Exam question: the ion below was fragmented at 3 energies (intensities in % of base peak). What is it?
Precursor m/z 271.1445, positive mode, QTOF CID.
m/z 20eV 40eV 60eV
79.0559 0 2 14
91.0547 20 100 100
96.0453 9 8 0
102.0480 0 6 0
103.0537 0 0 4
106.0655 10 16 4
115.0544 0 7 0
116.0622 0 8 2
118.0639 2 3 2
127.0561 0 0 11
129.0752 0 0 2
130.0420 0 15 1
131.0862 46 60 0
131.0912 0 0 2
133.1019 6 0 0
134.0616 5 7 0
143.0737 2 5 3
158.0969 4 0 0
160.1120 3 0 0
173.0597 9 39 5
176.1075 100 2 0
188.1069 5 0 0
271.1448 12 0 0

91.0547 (C7H7+) becomes the base peak at high energy, while 176.1075 (C11H14NO+) holds that role at low energy.
Adduct: [M+H]+
Fragments: 176.1075 C11H14NO+; 131.0862 C10H11+; 130.0420 C9H6O+; 106.0655 C7H8N+; 91.0547 C7H7+; 79.0559 C6H7+
Formula: C16H18N2O2
Smiles: C=CCC(C(=O)NCc1cnoc1C)c1ccccc1
